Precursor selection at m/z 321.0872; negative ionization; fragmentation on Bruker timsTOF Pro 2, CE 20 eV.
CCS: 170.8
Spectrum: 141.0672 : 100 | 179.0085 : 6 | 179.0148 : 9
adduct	[M-H]-
neutral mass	322.0941
precursor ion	C13H13F4N2O3-
fragments	141.0672 C6H9N2O2-
formula	C13H14F4N2O3
rdbe	6
groups	amide; benzene ring; aryl fluoride
smiles	CC(C)C(NC(=O)c1c(F)cc(OC(F)F)cc1F)C(N)=O
